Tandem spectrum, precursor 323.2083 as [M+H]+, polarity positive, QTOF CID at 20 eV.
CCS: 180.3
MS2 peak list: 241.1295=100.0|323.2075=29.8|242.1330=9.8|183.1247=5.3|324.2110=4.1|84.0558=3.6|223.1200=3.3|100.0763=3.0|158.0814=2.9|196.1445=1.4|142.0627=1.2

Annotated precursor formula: C16H27N4O3+. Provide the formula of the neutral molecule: C16H26N4O3. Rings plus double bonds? 6. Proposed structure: COC1CC(c2nncn2C)N(C(=O)COC2CCCCC2)C1. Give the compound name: 2-(cyclohexyloxy)-1-[(2S,4R)-4-methoxy-2-(4-methyl-4H-1,2,4-triazol-3-yl)pyrrolidin-1-yl]ethan-1-one.
